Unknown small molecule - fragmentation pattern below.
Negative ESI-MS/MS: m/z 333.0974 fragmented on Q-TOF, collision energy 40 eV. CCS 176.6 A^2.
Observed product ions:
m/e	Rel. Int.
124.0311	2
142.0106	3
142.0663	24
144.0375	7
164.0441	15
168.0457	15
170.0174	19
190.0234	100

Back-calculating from [M-H]-, 333.0974 + 1.0073 yields a neutral mass of 334.1047 Da.
Exam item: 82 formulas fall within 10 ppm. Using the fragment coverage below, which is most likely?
C18H17ClF2N2 -0.5 ppm, 100%
C11H11FN10O2 -1.1 ppm, 100%
C16H13F3N4O +1.6 ppm, 100%
C10H15FN6O6 +2.9 ppm, 100%
C10H18N6O5S -3.8 ppm, 100%
Coverage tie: C16H13F3N4O and C18H17ClF2N2. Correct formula C16H13F3N4O, mass error +1.6 ppm, RDBE 11.
Interpretation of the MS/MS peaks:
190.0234 C6H3F3N3O-, loss of C10H9N
170.0174 C6H2F2N3O-, loss of C10H10FN
168.0457 C11H6NO-, loss of C5H6F3N3
164.0441 C5H5F3N3-, loss of C11H7NO
144.0375 C5H4F2N3-, loss of C11H8FNO
142.0663 C10H8N-, loss of C6H4F3N3O
Annotated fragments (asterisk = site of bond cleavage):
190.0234 *C(=O)Nc1[nH]nc(C(F)(F)F)c1C
168.0457 *C(=O)Cc1cnc2ccccc2c1
164.0441 *Nc1[nH]nc(C(F)(F)F)c1C
142.0663 *Cc1cnc2ccccc2c1
Structure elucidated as Cc1c(C(F)(F)F)n[nH]c1NC(=O)Cc1cnc2ccccc2c1; its formula is C16H13F3N4O.
